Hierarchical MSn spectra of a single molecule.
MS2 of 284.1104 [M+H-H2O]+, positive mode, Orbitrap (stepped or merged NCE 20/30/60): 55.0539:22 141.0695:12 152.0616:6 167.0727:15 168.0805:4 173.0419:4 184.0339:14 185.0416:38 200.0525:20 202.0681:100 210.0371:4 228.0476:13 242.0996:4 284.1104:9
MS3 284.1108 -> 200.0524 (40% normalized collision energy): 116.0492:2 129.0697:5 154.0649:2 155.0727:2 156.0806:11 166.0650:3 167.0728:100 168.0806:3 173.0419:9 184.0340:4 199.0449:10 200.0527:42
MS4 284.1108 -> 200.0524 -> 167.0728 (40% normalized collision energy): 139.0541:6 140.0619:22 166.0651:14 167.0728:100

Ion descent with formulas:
C17H18NOS+ -(C5H8O)-> C12H10NS+ -(HS)-> C12H9N+
Formula: C17H19NO2S
Smiles: O=C(CC1CC1)NCC(O)c1ccc(-c2cccs2)cc1
